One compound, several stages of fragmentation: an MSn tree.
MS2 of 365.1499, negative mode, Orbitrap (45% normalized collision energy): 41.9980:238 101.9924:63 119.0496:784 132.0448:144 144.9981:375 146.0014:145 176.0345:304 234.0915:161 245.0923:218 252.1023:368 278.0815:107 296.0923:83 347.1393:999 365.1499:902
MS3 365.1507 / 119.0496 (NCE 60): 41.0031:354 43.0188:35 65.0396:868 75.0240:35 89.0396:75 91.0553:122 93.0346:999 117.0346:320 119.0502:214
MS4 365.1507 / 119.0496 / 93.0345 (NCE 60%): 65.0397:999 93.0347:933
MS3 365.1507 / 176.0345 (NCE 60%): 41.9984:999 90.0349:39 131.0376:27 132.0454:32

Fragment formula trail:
C21H21N2O4-, minus C13H14N2O3 gives C8H7O-, minus C2H2 gives C6H5O-
Question: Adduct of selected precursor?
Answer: [M-H]-
Question: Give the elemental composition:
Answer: C21H22N2O4
Question: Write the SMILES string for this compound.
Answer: N1(C(=O)c2cccc(NC(=O)c3ccc4c(c3)CCO4)c2C)CCOCC1
